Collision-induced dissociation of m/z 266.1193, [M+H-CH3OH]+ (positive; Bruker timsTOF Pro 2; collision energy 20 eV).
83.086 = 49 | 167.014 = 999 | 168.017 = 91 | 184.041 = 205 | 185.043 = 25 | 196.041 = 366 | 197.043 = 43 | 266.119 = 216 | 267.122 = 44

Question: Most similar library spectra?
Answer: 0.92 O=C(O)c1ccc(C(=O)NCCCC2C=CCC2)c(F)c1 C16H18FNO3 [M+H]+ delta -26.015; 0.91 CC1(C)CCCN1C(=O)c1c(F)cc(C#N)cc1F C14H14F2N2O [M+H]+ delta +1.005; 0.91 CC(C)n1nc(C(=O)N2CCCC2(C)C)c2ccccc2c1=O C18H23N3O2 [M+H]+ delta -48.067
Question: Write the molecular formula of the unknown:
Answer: C15H20FNO4
Question: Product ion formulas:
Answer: 196.041 C9H7FNO3+, 184.041 C8H7FNO3+, 167.014 C8H4FO3+
Question: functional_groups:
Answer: carboxylic acid, amide, methoxy, benzene ring, aryl fluoride
Question: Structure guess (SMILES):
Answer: O(C)C(CNC(=O)c1ccc(C(=O)O)cc1F)C(C)(C)C
